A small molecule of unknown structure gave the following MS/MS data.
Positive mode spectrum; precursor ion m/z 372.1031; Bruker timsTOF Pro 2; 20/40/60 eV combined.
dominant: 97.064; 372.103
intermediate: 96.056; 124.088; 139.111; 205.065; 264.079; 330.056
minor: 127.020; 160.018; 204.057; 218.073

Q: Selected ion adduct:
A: [M+H]+
Q: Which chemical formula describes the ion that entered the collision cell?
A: C15H19FN3O5S+
Q: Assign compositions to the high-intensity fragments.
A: 330.056 C12H13FN3O5S+
Q: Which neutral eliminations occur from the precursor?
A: C3H6 (propene) to 330.056
Q: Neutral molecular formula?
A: C15H18FN3O5S
Q: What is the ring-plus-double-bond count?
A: 8
Q: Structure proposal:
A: Cc1cc(NS(=O)(=O)c2ccc(OCC(=O)O)c(F)c2)nn1C(C)C
